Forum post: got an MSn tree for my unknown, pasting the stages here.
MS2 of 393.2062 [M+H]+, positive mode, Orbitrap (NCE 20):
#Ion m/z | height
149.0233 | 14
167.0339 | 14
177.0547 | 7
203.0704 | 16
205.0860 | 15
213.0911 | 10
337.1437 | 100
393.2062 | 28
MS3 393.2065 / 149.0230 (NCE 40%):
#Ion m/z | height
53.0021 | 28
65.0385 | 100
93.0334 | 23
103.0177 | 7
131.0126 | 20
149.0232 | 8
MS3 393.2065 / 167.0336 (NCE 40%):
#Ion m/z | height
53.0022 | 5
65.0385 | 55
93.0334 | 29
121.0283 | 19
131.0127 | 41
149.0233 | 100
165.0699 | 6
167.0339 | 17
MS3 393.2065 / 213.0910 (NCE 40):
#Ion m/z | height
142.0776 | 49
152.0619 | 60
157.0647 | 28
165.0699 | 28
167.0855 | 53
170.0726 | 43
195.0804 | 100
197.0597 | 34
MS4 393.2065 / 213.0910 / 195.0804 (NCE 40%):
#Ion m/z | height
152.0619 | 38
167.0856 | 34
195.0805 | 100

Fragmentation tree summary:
C25H29O4+, minus C17H24O gives C8H5O3+
C25H29O4+, minus C11H16O2 gives C14H13O2+, minus H2O gives C14H11O+
Question: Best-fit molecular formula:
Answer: C25H28O4
Question: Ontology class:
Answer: Phenylpropanoids and polyketides / Flavonoids
Question: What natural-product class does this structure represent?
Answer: Shikimates and Phenylpropanoids; Flavonoids
Question: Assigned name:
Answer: Glabrol
Question: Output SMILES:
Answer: CC(C)=CCc1cc(C2CC(=O)c3ccc(O)c(CC=C(C)C)c3O2)ccc1O
